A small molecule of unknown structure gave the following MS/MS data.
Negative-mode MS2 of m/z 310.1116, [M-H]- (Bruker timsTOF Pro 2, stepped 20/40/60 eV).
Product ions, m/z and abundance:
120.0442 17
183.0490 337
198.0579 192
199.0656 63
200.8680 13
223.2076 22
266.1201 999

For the [M-H]- case the neutral comes to 310.1116 + 1.0073 = 311.1189 Da.
36 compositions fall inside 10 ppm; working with C15H21NO4S (-0.8 ppm; RDBE 6).
Fragment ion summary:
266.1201 C14H20NO2S-, loss of carbon dioxide (CO2)
199.0656 C9H13NO2S-, loss of C6H7O2
198.0579 C9H12NO2S-, loss of C6H8O2
183.0490 C9H11O2S-, loss of C6H9NO2
Q: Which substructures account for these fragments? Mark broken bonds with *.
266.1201 *CC1CCCN1S(=O)(=O)c1ccc(C(C)C)cc1
199.0656 *N(*)S(=O)(=O)c1ccc(C(C)C)cc1
198.0579 *N(*)S(=O)(=O)c1ccc(C(C)C)cc1
183.0490 *S(=O)(=O)c1ccc(C(C)C)cc1
Hit: 2-{1-[4-(propan-2-yl)benzenesulfonyl]pyrrolidin-2-yl}acetic acid, C15H21NO4S, CC(C)c1ccc(S(=O)(=O)N2CCCC2CC(=O)O)cc1
Be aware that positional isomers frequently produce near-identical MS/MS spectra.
